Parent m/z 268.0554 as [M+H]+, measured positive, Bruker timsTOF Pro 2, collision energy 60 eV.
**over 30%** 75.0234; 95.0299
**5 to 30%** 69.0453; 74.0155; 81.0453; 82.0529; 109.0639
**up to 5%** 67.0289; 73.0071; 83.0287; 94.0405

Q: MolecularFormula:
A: C11H10FN3O2S
Q: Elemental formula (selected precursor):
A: C11H11FN3O2S+
Q: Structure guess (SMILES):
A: Cc1ccnc(NS(=O)(=O)c2ccc(F)cc2)n1
